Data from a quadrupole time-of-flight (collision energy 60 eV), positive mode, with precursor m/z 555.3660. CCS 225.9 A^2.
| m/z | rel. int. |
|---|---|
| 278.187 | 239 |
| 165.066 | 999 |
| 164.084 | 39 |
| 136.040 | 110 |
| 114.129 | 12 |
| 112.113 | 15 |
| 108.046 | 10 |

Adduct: [2M+H]+
Neutral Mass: 277.1790
Formula: C15H23N3O2
Precursor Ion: C30H47N6O4+
Fragments: 278.187 C15H24N3O2+; 165.066 C8H9N2O2+; 136.040 C7H6NO2+
Smiles: C1CCCCCN(C(=O)c2c(C)c(C)nn(C)c2=O)C1
